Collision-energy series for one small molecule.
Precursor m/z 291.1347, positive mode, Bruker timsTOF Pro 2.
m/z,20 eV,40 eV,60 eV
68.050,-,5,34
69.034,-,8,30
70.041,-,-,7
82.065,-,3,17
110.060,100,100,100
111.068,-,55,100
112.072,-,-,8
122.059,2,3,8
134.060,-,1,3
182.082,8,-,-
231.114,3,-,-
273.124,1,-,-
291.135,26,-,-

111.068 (C6H9NO+) becomes the base peak at high energy, while 110.060 (C6H8NO+) holds that role at low energy.
- Selected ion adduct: [M+H]+
- Annotate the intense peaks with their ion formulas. 111.068 C6H9NO+; 110.060 C6H8NO+; 82.065 C5H8N+; 68.050 C4H6N+
- Top-ranked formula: C15H18N2O4
- Write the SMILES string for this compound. COCC(=O)Nc1ccc(OCc2nc(C)c(C)o2)cc1
